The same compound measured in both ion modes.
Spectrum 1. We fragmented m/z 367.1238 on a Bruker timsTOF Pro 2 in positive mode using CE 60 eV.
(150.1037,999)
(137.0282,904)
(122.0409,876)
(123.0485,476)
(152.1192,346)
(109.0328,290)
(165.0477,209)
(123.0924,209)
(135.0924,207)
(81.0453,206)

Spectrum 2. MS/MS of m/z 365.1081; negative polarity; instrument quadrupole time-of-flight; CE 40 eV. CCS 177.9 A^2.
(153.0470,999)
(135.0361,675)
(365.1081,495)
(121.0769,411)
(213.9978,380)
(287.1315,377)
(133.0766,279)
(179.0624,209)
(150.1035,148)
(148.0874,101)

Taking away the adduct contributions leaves 366.1165 from 367.1238 as [M+H]+; 366.1154 from 365.1081 as [M-H]-.
Formula: C16H19FN4O3S
Fragments: from the [M-H]- precursor, 287.1315 C15H16FN4O-; 213.9978 C8H5FNO3S-; 153.0470 C7H6FN2O-; 135.0361 C7H4FN2-; 121.0769 C7H9N2-
Smiles: CS(=O)(=O)Nc1ccc(F)cc1C(=O)N1CCCC(c2ccn[nH]2)C1
